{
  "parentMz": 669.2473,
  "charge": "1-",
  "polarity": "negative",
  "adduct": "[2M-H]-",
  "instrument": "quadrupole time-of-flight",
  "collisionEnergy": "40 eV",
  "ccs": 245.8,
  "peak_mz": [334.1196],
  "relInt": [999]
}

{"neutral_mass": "335.1270", "precursor_ion": "C38H33N6O6-", "formula": "C19H17N3O3", "rdbe": "13", "groups": "amide, carbamate, benzene ring, indole", "name": "N-{[4-(2-oxo-1,3-oxazolidin-3-yl)phenyl]methyl}-1H-indole-2-carboxamide", "smiles": "O=C(NCc1ccc(N2CCOC2=O)cc1)c1cc2ccccc2[nH]1"}
